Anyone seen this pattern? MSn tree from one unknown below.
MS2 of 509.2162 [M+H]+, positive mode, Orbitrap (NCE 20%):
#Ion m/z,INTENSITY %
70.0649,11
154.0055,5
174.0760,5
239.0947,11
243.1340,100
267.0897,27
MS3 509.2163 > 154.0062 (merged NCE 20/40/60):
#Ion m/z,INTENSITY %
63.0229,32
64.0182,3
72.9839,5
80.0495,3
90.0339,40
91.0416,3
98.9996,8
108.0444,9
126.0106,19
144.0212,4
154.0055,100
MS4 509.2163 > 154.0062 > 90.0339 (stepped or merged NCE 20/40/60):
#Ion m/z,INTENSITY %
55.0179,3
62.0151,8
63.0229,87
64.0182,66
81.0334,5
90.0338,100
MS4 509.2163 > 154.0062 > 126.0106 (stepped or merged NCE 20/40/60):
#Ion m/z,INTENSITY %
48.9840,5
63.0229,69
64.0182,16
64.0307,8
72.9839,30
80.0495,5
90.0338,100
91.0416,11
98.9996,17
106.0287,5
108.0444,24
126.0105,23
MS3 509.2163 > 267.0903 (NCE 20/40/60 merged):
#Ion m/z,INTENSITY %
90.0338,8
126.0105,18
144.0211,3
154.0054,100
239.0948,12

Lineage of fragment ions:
C24H34ClN4O6+ -(C17H29N3O5)-> C7H5ClNO+ -(CHClO)-> C6H4N+
C24H34ClN4O6+ -(C17H29N3O5)-> C7H5ClNO+ -(CO)-> C6H5ClN+
C24H34ClN4O6+ -(C11H18N2O4)-> C13H16ClN2O2+
Q: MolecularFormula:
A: C24H33ClN4O6
Q: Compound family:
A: Amino acids, peptides, and analogues
Q: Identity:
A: Belnacasan
Q: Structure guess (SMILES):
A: O=C(NC1CC(=O)OC1OCC)C1CCCN1C(=O)C(NC(=O)c1ccc(N)c(Cl)c1)C(C)(C)C
